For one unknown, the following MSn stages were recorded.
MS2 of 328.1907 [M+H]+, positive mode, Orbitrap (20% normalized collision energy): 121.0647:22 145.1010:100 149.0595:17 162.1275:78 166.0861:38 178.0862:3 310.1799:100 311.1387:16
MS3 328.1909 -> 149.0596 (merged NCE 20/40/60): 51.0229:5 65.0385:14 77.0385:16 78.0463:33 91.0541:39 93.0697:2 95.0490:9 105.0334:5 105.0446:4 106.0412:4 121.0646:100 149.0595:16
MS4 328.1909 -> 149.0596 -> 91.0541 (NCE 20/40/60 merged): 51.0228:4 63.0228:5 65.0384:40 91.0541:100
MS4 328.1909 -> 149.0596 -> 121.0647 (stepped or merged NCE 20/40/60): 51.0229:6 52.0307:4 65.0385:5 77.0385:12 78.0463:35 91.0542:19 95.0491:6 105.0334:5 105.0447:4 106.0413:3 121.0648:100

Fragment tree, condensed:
C20H26NO3+ -(C11H17NO)-> C9H9O2+ -(C2H2O2)-> C7H7+
C20H26NO3+ -(C11H17NO)-> C9H9O2+ -(CO)-> C8H9O+
Q: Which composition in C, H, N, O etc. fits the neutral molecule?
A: C20H25NO3
Q: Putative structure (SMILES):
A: COc1cccc(CC(=O)NCC(C)(O)CCc2ccccc2)c1
